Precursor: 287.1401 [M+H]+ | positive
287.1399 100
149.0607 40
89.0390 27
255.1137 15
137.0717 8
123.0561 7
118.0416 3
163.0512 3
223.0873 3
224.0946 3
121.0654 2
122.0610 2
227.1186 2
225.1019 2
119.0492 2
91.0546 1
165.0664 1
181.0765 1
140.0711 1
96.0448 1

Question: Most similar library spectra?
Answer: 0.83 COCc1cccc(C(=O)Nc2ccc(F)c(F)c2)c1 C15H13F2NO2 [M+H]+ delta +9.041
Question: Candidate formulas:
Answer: C9H24ClN4O2P (+1.0 ppm), C8H20ClFN6O2 (+2.8 ppm), C16H18N2O3 (+3.8 ppm), C9H15FN8O2 (+9.2 ppm); 31 CHNOPSFCl formulas within 10 ppm
Question: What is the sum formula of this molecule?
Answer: C16H18N2O3
Question: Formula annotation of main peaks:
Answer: 255.1137 C15H15N2O2+; 149.0607 C9H9O2+; 137.0717 C7H9N2O+; 123.0561 C6H7N2O+; 118.0416 C8H6O+; 89.0390 C7H5+
Question: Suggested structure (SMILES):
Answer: COCc1ccc(C(=O)Nc2ccc(OC)nc2C)cc1
Question: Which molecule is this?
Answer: N-(6-methoxy-2-methylpyridin-3-yl)-4-(methoxymethyl)benzamide
Question: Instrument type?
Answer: Bruker timsTOF Pro 2
Question: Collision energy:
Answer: stepped 20/40/60 eV
